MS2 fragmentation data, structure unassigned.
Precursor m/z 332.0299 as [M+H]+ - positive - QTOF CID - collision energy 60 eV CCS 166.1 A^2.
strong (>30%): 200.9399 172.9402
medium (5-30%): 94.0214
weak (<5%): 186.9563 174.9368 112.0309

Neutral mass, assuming [M+H]+: 332.0299 - 1.0073 = 331.0226 Da.
The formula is C13H15BrFNO3 (+2.1 ppm, RDBE 6).
How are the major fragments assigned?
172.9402 C6H3BrF+, loss of C7H13NO3
94.0214 C6H3F+, loss of C7H13BrNO3
Fragment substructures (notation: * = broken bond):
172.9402 *c1cc(F)cc(Br)c1
94.0214 *c1cc(*)cc(F)c1
Candidate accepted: COC1CC(CO)N(C(=O)c2cc(F)cc(Br)c2)C1, C13H15BrFNO3.
